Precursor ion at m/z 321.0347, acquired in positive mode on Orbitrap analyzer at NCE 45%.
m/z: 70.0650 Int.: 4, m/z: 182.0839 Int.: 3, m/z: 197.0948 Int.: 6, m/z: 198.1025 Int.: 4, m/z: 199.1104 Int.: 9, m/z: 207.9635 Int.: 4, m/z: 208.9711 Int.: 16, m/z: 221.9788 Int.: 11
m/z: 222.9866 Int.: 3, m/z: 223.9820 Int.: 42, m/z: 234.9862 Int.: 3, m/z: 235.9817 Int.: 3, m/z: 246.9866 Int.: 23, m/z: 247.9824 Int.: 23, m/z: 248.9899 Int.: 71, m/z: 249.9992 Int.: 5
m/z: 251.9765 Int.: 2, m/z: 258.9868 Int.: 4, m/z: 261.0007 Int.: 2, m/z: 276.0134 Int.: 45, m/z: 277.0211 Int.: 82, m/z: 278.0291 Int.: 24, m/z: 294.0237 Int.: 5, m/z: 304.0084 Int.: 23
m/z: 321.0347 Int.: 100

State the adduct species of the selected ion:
[M+H]+
Determine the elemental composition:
C13H13BrN4O
Fragmentation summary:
304.0084 C13H11BrN3O+, 278.0291 C12H13BrN3+, 277.0211 C12H12BrN3+, 276.0134 C12H11BrN3+, 247.9824 C10H7BrN3+, 246.9866 C11H8BrN2+, 223.9820 C8H7BrN3+, 208.9711 C8H6BrN2+
Characteristic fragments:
70.0650 = pyrrolinium (proline/pyrrolidine immonium)
Proposed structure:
NC(=O)C1CCCN1c1ncnc2ccc(Br)cc12
Can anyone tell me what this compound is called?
1-(6-bromoquinazolin-4-yl)pyrrolidine-2-carboxamide
